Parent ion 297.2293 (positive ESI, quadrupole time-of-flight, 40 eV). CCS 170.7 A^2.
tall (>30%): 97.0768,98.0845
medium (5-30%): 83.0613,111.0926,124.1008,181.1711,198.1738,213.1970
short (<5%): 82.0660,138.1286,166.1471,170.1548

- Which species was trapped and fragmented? [M+H]+
- Molecular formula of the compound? C15H28N4O2
- SMILES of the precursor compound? COC(CC(C)C)CN1CCN(C)C(c2nc(C)no2)C1
